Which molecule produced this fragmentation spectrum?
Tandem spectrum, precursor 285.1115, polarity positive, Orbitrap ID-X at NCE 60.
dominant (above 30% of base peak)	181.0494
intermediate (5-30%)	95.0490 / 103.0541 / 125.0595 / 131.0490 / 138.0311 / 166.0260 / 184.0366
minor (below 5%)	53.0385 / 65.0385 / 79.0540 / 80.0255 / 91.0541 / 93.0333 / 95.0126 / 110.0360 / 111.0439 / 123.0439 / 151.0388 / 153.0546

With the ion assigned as [M+H]+, the free molecule has mass 285.1115 - 1.0073 = 284.1042.
Got 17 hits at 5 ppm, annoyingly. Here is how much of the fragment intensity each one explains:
C7H14F2N6O4 -0.8 ppm, 88%
C15H18F2OS -1.5 ppm, 85%
C17H16O4 -2.2 ppm, 93%
We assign C17H16O4, which fits the MS/MS peaks best (-2.2 ppm; RDBE = 10).
Interpretation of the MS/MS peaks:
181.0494 C9H9O4+, loss of C8H8
166.0260 C8H6O4+, loss of C9H11
151.0388 C8H7O3+, loss of C9H10O
138.0311 C7H6O3+, loss of C10H11O
131.0490 C9H7O+, loss of C8H10O3
125.0595 C7H9O2+, loss of C10H8O2
110.0360 C6H6O2+, loss of C11H11O2
103.0541 C8H7+, loss of C9H10O4
95.0490 C6H7O+, loss of C11H10O3
Each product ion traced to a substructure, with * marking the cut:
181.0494 *C(=O)c1c(O)cc(OC)cc1OC
151.0388 *c1c(O)cc(OC)cc1OC
131.0490 *C(=O)C=Cc1ccccc1
103.0541 *C=Cc1ccccc1
This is Flavokawain b (C17H16O4): COc1cc(O)c(C(=O)C=Cc2ccccc2)c(OC)c1
NP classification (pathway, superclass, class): Shikimates and Phenylpropanoids / Flavonoids
